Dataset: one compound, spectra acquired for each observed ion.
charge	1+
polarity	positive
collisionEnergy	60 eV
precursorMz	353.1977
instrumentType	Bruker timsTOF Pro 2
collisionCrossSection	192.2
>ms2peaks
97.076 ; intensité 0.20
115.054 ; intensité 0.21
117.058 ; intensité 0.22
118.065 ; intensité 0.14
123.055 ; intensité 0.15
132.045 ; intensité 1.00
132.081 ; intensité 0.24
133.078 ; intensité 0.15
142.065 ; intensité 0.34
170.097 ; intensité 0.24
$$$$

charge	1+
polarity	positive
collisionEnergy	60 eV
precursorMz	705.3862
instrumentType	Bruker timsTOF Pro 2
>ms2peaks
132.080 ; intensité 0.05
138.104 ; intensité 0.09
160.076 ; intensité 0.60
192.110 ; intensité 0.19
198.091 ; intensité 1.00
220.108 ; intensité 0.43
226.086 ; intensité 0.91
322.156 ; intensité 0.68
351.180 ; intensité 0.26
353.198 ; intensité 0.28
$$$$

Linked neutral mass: 352.1904 from 353.1977 as [M+H]+, 352.1895 from 705.3862 as [2M+H]+
{"formula": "C20H24N4O2", "fragments": "from the [M+H]+ precursor, 170.097 C12H12N+, 142.065 C10H8N+, 132.081 C9H10N+, 132.045 C8H6NO+, 117.058 C8H7N+", "name": "(4S,5S)-5-(1,5-dimethyl-1H-pyrazol-4-yl)-1-methyl-4-(1,2,3,4-tetrahydroquinoline-1-carbonyl)pyrrolidin-2-one", "smiles": "O=C1CC(C(=O)N2CCCc3ccccc32)C(c2cnn(C)c2C)N1C"}
